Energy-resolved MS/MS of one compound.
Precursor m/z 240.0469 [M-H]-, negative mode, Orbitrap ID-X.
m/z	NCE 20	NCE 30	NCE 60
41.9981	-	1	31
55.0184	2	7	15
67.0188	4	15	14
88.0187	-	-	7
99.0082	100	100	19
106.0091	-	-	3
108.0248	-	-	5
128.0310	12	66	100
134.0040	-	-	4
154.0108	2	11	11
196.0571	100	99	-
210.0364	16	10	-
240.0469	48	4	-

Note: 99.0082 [C4H3O3-] is the top peak at low CE, replaced by 128.0310 [C6H4F2N-] once the energy is high.
Q: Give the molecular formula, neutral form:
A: C11H9F2NO3
Q: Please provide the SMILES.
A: O=C(O)C1CC(=O)N(c2ccc(F)c(F)c2)C1
